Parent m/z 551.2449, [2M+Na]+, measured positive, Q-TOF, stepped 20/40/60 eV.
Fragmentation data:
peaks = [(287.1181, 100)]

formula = C14H17FN2O2
